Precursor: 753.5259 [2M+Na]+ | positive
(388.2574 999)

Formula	C20H35N3O3
Fragments	388.2574 C20H35N3NaO3+
Rdbe	5
Instrument	Bruker timsTOF Pro 2
Collision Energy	20 eV
Ccs	274.4
